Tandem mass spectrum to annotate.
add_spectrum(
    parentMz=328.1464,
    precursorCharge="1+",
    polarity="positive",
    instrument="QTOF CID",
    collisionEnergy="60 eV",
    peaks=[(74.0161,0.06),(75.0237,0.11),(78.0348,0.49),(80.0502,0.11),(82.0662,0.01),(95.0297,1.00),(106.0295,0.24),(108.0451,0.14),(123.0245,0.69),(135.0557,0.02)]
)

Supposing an [M+H]+ ion, M works out to 328.1464 - 1.0073 = 327.1391 Da.
Accurate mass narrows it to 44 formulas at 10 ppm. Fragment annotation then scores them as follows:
C15H19F2N3O3 -1.0 ppm, 100%
C18H18FN3O2 +2.5 ppm, 100%
C13H19ClFN7 +5.1 ppm, 100%
Equal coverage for C18H18FN3O2 and C15H19F2N3O3 in the MS/MS; the formula we report is C18H18FN3O2 (+2.5 ppm, RDBE 11).
Annotated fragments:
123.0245 C7H4FO+, loss of C11H15N3O
95.0297 C6H4F+, loss of C12H15N3O2
The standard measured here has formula C18H18FN3O2 and structure O=C(NC1CCN(C(=O)c2cccnc2)CC1)c1ccc(F)cc1.
